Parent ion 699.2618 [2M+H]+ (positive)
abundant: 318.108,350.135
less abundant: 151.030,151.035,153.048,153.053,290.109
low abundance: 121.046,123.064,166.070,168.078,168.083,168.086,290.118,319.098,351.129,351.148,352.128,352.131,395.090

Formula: C17H20FN3O2S
Precursor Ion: C34H41F2N6O4S2+
Fragments: 153.048 C7H9N2S+
Smiles: COC(C)(C(=O)NC1CCc2nc(N)sc2C1)c1ccccc1F
Name: N-[(6S)-2-amino-4,5,6,7-tetrahydro-1,3-benzothiazol-6-yl]-2-(2-fluorophenyl)-2-methoxypropanamide
Instrument: Bruker timsTOF Pro 2
Collision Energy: stepped 20/40/60 eV
Ccs: 261.7
